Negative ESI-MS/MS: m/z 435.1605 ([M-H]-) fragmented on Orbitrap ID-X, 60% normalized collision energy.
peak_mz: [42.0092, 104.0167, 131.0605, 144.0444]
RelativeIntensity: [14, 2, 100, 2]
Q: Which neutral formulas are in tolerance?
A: C22H24N6O2S (-0.8 ppm), C18H35ClF2O3S2 (-1.5 ppm), C20H23F3N6S (+4.8 ppm); 107 CHNOPSFCl formulas within 5 ppm
Q: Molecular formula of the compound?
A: C22H24N6O2S
Q: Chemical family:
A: Organoheterocyclic compounds > Azoles > Tetrazoles
Q: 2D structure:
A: COc1ccc2c(CCNC(=O)C(C)Sc3nnnn3-c3cccc(C)c3)c[nH]c2c1
